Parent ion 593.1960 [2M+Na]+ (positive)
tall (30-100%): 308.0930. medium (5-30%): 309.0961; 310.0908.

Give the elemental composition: C13H19NO4S
For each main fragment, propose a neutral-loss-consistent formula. 308.0930 C13H19NNaO4S+
Instrument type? Bruker timsTOF Pro 2
Energy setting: 20/40/60 eV combined
CCS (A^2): 233.7
